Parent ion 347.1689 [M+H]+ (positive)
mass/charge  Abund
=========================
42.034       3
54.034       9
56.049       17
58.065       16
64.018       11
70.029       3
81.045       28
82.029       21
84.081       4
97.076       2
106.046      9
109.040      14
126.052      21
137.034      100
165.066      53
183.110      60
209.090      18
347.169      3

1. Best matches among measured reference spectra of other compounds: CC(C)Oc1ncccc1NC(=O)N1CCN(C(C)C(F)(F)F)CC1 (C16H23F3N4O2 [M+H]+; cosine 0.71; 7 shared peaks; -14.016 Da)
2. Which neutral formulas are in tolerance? C15H21F3N4O2 (-0.1 ppm), C8H21F3N10S (-2.1 ppm), C17H25ClF2N2O (-2.1 ppm), C20H26O3S (+3.9 ppm), C13H26F3N2O3P (-4.9 ppm); 30 CHNOPSFCl formulas within 5 ppm
3. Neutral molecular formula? C15H21F3N4O2
4. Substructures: tertiary amine; urea; pyridine; piperazine; trifluoromethyl
5. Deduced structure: CCOc1ncccc1NC(=O)N1CCN(CC(F)(F)F)C(C)C1
6. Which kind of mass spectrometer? Orbitrap ID-X, MSn scans merged into one pseudo-MS2
7. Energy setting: NCE 20/30/40/60 merged
